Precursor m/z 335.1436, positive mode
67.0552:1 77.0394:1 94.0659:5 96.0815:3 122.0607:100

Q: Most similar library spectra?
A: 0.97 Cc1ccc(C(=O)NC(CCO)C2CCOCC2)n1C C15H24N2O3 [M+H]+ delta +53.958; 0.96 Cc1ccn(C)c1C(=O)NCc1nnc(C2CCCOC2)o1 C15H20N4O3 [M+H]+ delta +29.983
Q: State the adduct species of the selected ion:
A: [M+H]+
Q: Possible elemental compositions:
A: C12H25F2O6P (+1.9 ppm), C15H16F2N6O (+2.9 ppm), C17H22N2O3S (+3.6 ppm), C9H18F4N6O3 (-4.0 ppm); 61 CHNOPSFCl formulas within 10 ppm
Q: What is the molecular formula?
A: C17H22N2O3S
Q: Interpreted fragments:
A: 122.0607 C7H8NO+; 96.0815 C6H10N+; 94.0659 C6H8N+
Q: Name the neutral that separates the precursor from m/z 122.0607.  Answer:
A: C10H15NO2S
Q: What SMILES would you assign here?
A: Cc1ccc(S(=O)(=O)CC(C)NC(=O)c2ccc(C)n2C)cc1
Q: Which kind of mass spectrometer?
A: Bruker timsTOF Pro 2
Q: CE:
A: 20/40/60 eV combined
Q: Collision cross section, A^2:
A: 180.0
